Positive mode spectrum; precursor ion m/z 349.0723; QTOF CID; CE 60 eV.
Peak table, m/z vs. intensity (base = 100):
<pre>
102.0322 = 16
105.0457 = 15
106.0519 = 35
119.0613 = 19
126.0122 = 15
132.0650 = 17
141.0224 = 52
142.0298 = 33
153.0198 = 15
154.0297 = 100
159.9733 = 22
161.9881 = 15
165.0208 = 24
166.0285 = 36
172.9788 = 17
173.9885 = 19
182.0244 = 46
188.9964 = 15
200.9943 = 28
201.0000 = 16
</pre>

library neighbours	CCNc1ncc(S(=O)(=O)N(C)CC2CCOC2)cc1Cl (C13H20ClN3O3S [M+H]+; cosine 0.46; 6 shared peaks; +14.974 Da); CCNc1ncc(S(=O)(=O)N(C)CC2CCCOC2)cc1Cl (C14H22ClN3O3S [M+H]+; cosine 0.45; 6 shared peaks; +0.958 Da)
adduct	[M+H]+
neutral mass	348.0644
formula	C14H18Cl2N2O4
smiles	CCOCC(=O)Nc1cc(Cl)c(NC(=O)COCC)c(Cl)c1
